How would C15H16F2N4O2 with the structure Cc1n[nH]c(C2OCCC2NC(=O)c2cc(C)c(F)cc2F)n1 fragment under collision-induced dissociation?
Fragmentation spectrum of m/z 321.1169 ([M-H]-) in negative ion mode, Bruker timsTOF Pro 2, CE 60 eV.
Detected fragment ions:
w (<5%): 127.036 [C7H5F2-]
m (5-30%): 110.037
s (>30%): 107.030 [C7H4F-]
CCS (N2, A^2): 178.2
